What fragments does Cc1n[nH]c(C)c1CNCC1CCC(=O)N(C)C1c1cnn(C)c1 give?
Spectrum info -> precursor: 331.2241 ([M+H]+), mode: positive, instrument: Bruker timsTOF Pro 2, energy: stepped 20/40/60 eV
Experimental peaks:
[223.1583] 59
[206.1296] 55
[194.1293] 201
[109.0770] 1000
[68.0505] 105
